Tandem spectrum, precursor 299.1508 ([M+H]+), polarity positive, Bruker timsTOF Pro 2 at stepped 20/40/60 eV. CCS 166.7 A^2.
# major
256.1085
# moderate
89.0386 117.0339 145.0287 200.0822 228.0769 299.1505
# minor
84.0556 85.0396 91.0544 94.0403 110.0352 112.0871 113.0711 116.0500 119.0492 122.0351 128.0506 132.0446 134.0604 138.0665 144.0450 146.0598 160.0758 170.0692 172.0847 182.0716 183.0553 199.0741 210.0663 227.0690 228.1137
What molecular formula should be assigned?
C16H18N4O2
Resolved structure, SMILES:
CCn1nccc1NC(=O)C1CN(C)C(=O)c2ccccc21
